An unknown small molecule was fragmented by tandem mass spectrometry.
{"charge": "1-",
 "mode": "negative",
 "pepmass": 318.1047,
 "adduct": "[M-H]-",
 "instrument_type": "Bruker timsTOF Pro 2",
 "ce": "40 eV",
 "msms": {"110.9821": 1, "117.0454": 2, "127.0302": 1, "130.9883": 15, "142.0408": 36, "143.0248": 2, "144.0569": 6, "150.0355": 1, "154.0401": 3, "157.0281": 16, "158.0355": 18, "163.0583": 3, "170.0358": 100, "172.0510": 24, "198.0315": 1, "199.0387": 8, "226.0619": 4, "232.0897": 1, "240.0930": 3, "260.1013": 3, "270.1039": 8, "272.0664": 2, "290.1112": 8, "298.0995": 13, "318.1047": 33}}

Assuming [M-H]-, subtracting the adduct gives 318.1047 + 1.0073 = 319.1120 Da for the neutral.
With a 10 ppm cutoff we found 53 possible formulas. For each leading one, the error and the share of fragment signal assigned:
C19H14FN3O -0.4 ppm, 90%
C16H15F2N3O2 -3.9 ppm, 94%
C7H17F3N7O2P -4.3 ppm, 91%
C14H17N5O2S +5.3 ppm, 89%
Going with C16H15F2N3O2 here - most fragments fit it, -3.9 ppm off, RDBE 10.
Fragments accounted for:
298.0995 C16H13FN3O2-, loss of hydrogen fluoride (FH)
290.1112 C15H14F2N3O-, loss of carbon monoxide (CO)
270.1039 C15H13FN3O-, loss of CHFO
226.0619 C12H8N3O2-, loss of C4H6F2
172.0510 C9H6N3O-, loss of C7H8F2O
170.0358 C9H4N3O-, loss of C7H10F2O
158.0355 C8H4N3O-, loss of C8H10F2O
144.0569 C8H6N3-, loss of C8H8F2O2
142.0408 C8H4N3-, loss of C8H10F2O2
Cleaved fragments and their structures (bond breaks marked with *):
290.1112 *CN(C(=O)C1CCC(F)(F)CC1)c1cc(C#N)ccc1N*
172.0510 *N1CC(=O)Nc2ccc(C#N)cc21
170.0358 *N1CC(=O)Nc2ccc(C#N)cc21
Answer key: 4-(4,4-difluorocyclohexanecarbonyl)-2-oxo-1,2,3,4-tetrahydroquinoxaline-6-carbonitrile (C16H15F2N3O2); SMILES N#Cc1ccc2c(c1)N(C(=O)C1CCC(F)(F)CC1)CC(=O)N2
